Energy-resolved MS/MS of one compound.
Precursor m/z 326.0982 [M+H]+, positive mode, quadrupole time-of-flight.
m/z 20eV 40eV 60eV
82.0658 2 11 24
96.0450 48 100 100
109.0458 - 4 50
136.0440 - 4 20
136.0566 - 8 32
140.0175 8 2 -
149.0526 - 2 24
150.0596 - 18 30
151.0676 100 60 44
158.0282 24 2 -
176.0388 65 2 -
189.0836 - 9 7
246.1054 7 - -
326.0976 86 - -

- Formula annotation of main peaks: 151.0676 C8H8FN2+; 150.0596 C5H12NO2S+; 149.0526 C8H6FN2+; 136.0440 C4H10NO2S+; 109.0458 C7H6F+; 82.0658 C5H8N+
- What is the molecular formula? C14H16FN3O3S
- What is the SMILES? Cc1ccc(-c2noc(CC3CNCCS3(=O)=O)n2)c(F)c1
